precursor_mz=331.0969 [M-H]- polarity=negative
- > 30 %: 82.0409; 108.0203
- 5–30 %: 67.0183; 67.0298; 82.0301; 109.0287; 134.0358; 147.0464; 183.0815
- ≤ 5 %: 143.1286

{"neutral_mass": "332.1040", "formula": "C16H17ClN4O2", "precursor_ion": "C16H16ClN4O2-", "fragments": "108.0203 C4H2N3O-; 82.0409 C3H4N3-; 67.0298 C3H3N2-", "smiles": "N(C(=O)C1CCN(C(=O)c2ccc(C)cc2Cl)C1)c1cn[nH]c1", "name": "1-(2-chloro-4-methylbenzoyl)-N-(1H-pyrazol-4-yl)pyrrolidine-3-carboxamide", "instrument": "Bruker timsTOF Pro 2", "collision_energy": "60 eV", "ccs": "182.4"}
